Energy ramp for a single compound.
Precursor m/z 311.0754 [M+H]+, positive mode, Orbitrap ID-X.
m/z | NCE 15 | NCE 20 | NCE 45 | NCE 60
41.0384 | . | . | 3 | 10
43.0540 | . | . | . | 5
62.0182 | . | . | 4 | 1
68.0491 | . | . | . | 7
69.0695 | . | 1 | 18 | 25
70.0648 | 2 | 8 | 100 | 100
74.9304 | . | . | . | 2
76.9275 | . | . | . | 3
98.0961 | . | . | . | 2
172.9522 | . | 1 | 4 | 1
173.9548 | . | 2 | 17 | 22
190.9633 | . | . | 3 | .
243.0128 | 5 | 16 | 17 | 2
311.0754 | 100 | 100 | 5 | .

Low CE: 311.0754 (C14H20BrN2O+) most intense. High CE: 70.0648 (C4H8N+) most intense.
fragments: 243.0128 C9H12BrN2O+; 173.9548 C5H5BrNO+; 70.0648 C4H8N+; 69.0695 C5H9+
formula: C14H19BrN2O
smiles: Brc1cnccc1OC1CCN(C2CCCC2)C1
